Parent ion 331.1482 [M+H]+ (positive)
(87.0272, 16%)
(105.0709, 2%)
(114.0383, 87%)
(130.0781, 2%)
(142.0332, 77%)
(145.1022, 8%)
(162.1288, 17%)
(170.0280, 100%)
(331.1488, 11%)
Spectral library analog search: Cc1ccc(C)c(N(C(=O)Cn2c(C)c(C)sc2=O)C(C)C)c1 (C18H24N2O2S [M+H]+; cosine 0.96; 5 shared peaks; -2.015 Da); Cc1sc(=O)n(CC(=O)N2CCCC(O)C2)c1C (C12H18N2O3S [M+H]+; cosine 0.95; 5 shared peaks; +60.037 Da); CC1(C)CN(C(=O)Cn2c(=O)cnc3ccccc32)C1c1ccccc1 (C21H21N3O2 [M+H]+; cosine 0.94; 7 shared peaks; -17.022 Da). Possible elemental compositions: C18H22N2O2S (+2.2 ppm), C17H24ClFO3 (+3.4 ppm), C10H21ClF2N6O2 (+8.1 ppm); 59 CHNOPSFCl formulas within 10 ppm. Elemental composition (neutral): C18H22N2O2S. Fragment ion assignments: 170.0280 C7H8NO2S+, 162.1288 C11H16N+, 145.1022 C11H13+, 142.0332 C6H8NOS+, 114.0383 C5H8NS+. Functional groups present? amide, benzene ring, pyrrolidine, thiazole. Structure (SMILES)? N1(C(=O)Cn2c(C)c(C)sc2=O)CCCC1c1ccccc1C. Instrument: Bruker timsTOF Pro 2. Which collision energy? stepped 20/40/60 eV. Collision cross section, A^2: 173.4.
